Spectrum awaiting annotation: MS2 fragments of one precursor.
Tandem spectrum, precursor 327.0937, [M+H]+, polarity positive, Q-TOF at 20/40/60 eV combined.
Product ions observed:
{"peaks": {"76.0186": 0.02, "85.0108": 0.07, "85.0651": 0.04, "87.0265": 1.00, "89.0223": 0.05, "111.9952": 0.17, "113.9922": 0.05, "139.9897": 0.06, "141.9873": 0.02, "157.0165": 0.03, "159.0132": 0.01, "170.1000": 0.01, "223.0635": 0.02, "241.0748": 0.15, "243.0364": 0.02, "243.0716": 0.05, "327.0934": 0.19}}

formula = C15H19ClN2O2S
smiles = O=C(c1ccc(Cl)cn1)N(CC1CCCO1)C1CCSC1
name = 5-chloro-N-[(oxolan-2-yl)methyl]-N-(thiolan-3-yl)pyridine-2-carboxamide
